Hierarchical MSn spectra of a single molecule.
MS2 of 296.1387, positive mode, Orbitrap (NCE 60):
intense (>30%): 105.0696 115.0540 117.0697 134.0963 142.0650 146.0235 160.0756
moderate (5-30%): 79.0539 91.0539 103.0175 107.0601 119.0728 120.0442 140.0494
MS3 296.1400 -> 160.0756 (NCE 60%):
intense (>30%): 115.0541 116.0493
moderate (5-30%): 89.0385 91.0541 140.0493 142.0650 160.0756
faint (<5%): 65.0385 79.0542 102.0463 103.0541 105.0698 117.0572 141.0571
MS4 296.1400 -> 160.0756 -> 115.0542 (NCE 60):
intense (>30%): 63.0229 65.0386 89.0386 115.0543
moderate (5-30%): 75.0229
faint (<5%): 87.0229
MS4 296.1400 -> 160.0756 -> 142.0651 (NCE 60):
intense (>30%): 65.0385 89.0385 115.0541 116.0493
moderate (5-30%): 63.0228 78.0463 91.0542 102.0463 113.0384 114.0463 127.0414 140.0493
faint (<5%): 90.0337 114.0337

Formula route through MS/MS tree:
C17H18N3O2+ -(C7H8N2O)-> C10H10NO+ -(CH3NO)-> C9H7+
C17H18N3O2+ -(C7H8N2O)-> C10H10NO+ -(H2O)-> C10H8N+
Question: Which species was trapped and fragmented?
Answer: [M+H]+
Question: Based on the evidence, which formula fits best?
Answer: C17H17N3O2
Question: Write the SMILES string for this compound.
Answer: NC(=O)c1ccc(NC(=O)N2CCc3ccccc3C2)cc1
